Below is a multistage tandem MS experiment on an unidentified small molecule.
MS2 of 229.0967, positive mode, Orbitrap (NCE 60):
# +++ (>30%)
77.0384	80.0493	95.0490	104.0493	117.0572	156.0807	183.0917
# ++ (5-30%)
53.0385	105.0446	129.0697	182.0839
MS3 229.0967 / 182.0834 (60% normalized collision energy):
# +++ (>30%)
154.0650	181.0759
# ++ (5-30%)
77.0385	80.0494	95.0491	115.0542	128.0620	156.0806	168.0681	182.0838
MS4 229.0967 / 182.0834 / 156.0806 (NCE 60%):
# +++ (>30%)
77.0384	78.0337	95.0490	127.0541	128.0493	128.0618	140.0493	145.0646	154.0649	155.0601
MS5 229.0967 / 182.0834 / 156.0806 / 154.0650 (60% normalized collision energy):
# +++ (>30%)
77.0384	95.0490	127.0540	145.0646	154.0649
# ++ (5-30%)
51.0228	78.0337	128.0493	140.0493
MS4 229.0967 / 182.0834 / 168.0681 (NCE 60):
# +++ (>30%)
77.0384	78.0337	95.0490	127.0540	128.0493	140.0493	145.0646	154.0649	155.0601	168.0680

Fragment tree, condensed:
C13H13N2O2+, minus CH3O2 gives C12H10N2+, minus CN gives C11H10N+, minus H2 gives C11H8N+
C13H13N2O2+, minus CH3O2 gives C12H10N2+, minus CH2 gives C11H8N2+
Adduct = [M+H]+
Formula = C13H12N2O2
Smiles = O=C(O)C1CC1c1cnn(-c2ccccc2)c1
